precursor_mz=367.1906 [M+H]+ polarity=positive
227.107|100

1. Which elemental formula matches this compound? C23H26O4
2. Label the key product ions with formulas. 227.107 C15H15O2+
3. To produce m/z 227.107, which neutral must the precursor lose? C8H12O2
4. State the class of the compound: Benzopyrans / 1-benzopyrans
5. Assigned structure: C1(C)(C)CC(=O)C2=C(C1)Oc1ccccc1C2C1C(=O)CC(C)(C)CC1=O
6. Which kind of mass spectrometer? Orbitrap ID-X
7. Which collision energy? 30% (normalized)
